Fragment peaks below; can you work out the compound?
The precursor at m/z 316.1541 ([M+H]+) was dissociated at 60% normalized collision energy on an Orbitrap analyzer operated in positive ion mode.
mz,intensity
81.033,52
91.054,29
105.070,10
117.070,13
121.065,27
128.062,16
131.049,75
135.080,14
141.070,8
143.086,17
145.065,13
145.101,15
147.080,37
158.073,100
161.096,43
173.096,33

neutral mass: 315.1471
precursor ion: C18H22NO4+
fragments: 173.096 C12H13O+; 161.096 C11H13O+; 158.073 C11H10O+; 147.080 C10H11O+; 131.049 C9H7O+; 121.065 C8H9O+; 91.054 C7H7+; 81.033 C5H5O+
formula: C18H21NO4
rdbe: 9
groups: amide, methoxy, benzene ring, furan
smiles: c1cccc(C2(C(=O)NCc3ccco3)CCOCC2)c1OC
